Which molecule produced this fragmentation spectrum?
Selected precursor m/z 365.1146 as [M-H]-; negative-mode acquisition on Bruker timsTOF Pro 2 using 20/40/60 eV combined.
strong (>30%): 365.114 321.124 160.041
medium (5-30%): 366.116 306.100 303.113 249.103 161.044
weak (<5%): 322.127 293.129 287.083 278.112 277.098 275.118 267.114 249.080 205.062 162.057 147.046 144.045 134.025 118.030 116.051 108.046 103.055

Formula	C20H18N2O5
Smiles	CC1Oc2c(cccc2C(=O)N2CCc3cccc(C(=O)O)c3C2)NC1=O
